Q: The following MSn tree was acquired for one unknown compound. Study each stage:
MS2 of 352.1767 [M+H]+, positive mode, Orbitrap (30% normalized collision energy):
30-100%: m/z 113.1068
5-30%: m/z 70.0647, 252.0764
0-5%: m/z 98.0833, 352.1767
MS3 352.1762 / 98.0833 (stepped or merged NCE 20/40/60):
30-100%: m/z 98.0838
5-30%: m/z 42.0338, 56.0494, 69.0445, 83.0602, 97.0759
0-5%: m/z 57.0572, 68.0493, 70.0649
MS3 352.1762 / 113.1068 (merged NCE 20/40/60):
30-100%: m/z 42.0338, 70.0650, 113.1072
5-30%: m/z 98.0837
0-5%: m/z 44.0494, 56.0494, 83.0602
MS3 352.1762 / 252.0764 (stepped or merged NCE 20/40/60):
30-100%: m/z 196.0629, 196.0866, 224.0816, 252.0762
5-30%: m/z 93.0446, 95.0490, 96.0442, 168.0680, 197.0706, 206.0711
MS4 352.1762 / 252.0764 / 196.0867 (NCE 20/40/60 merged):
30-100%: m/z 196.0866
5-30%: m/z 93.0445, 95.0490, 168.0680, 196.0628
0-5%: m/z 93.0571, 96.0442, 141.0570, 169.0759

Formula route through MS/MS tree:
C19H22N5O2+, minus C14H12N3O2 gives C5H10N2+
C19H22N5O2+, minus C13H9N3O2 gives C6H13N2+
C19H22N5O2+, minus C5H12N2 gives C14H10N3O2+, minus C2O2 gives C12H10N3+
1. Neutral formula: C19H21N5O2
2. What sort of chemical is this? Benzodiazepines / 1,4-benzodiazepines
3. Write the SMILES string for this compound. CN1CCN(CC(=O)N2c3ccccc3C(=O)Nc3cccnc32)CC1
4. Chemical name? pirenzepine
